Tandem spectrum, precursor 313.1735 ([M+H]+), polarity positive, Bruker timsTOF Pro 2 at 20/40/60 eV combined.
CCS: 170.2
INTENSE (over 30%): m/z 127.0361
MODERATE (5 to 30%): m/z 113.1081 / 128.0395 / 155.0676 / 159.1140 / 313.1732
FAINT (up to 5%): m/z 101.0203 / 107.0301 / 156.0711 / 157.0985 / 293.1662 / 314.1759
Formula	C16H22F2N2O2
Groups	carboxylic acid, tertiary amine, benzene ring, piperazine, aryl fluoride
Smiles	CCC(c1ccc(F)cc1F)N1CCN(C(C)C(=O)O)CC1
